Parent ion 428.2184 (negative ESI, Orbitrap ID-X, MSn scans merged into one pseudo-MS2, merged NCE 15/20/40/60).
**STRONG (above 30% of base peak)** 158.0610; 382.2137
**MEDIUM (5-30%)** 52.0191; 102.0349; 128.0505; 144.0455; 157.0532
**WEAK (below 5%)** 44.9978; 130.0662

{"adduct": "[M+HCOO]-", "neutral_mass": "383.2209", "precursor_ion": "C23H30N3O5-", "fragments": "382.2137 C22H28N3O3-, 158.0610 C10H8NO-, 157.0532 C10H7NO-, 144.0455 C9H6NO-, 128.0505 C9H6N-, 52.0191 C3H2N-", "neutral_losses": "CH2O2 (formic acid from the adduct) to 382.2137", "formula": "C22H29N3O3", "rdbe": "10", "groups": "amide; tertiary amine; benzene ring; pyridine; morpholine", "smiles": "O=C(Cn1ccc(=O)c2ccccc21)NCC1(N2CCOCC2)CCCCC1"}
